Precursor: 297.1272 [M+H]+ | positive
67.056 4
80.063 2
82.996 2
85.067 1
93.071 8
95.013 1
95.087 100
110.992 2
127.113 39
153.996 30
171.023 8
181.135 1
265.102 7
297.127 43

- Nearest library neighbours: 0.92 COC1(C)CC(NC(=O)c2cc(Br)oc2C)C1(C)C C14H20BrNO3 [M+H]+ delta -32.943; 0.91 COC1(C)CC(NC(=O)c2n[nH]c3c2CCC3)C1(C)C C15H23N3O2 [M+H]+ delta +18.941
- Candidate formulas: C12H14F2N6O (+0.7 ppm), C14H20N2O3S (+1.6 ppm), C9H15F3N6O2 (-3.2 ppm), C14H20F4S (-7.6 ppm), C11H22Cl2N4O (+9.6 ppm); 34 CHNOPSFCl formulas within 10 ppm
- Based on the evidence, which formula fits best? C14H20N2O3S
- Tentative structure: COC1(C)CC(NC(=O)c2cc(C(N)=O)cs2)C1(C)C
- Instrument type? Bruker timsTOF Pro 2
- Energy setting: 20/40/60 eV combined
- Collision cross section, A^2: 175.8
